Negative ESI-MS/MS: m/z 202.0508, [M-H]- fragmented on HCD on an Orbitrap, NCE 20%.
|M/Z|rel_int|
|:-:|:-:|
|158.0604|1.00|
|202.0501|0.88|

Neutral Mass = 203.0582
Formula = C11H9NO3
Neutral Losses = CO2 (carbon dioxide) to 158.0604
Groups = carboxylic acid; benzene ring; pyridine
Smiles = Cc1cccc2c(=O)c(C(=O)O)c[nH]c12
